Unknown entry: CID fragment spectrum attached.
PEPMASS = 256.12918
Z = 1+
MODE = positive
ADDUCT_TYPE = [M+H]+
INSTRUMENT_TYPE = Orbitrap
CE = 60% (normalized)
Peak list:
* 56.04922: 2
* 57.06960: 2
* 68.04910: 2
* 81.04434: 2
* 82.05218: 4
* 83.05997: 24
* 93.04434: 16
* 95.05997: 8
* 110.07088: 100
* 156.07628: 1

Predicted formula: C11H17N3O4
Structure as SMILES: CC(C)(C)OC(=O)NC(Cc1cnc[nH]1)C(=O)O
Give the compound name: Boc-His-OH
